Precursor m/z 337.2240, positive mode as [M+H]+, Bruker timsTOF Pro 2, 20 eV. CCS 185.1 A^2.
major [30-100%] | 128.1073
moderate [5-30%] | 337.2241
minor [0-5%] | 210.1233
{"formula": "C17H28N4O3", "fragments": "128.1073 C7H14NO+", "smiles": "Cn1cc(C2CN(C(=O)C(C)(C)N3CCOCC3)CC2CO)cn1"}
